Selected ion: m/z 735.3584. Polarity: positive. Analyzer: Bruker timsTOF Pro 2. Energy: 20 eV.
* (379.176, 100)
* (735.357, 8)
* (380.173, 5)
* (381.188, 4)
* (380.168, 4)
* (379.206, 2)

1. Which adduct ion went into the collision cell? [2M+Na]+
2. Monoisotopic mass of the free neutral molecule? 356.1848
3. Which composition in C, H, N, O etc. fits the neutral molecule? C19H24N4O3
